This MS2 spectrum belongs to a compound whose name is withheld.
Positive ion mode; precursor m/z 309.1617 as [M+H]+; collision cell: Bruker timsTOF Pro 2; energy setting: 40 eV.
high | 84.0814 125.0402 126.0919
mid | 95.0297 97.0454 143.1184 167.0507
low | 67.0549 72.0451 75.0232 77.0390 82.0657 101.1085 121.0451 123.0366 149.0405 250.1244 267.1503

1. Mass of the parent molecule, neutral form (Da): 308.1536
2. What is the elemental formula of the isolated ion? C16H22FN2O3+
3. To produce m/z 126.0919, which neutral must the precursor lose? C9H10FNO2
4. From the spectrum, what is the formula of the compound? C16H21FN2O3
5. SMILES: CC(=O)N1CCC(NC(=O)CCOc2ccc(F)cc2)CC1
6. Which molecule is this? N-(1-acetylpiperidin-4-yl)-3-(4-fluorophenoxy)propanamide
